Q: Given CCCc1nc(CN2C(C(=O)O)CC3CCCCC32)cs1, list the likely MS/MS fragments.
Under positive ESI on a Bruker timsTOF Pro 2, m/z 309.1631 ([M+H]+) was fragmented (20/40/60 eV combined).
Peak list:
strong (>30%): 309.1645 [C16H25N2O2S+] 140.0537 [C7H10NS+] 263.1583 [C15H23N2S+]
medium (5-30%): 70.9963
weak (<5%): 125.0301 [C6H7NS+]
Collision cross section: 171.1
